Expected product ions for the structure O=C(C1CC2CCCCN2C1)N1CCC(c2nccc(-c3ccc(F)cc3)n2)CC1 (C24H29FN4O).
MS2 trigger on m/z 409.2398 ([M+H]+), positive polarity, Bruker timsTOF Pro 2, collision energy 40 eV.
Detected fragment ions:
>30%: 152.107 [C9H14NO+], 409.240 [C24H30FN4O+] | 5-30%: 122.097 [C8H12N+], 124.112 [C8H14N+], 150.092 [C9H12NO+], 258.141 [C15H17FN3+], 407.225 | <5%: 124.076 [C7H10NO+], 134.097 [C9H12N+], 241.114 [C15H14FN2+], 270.141 [C16H17FN3+]
